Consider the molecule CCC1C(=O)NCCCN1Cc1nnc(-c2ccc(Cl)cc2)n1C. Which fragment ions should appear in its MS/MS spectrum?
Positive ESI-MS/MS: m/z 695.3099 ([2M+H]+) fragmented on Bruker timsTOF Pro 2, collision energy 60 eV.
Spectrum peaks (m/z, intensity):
BEGIN PEAKS
m/z 84.0823 (4) = C5H10N+
m/z 127.1235 (100) = C7H15N2+
m/z 155.1181 (13) = C8H15N2O+
m/z 194.0456 (8)
m/z 206.0472 (8) = C10H9ClN3+
END PEAKS
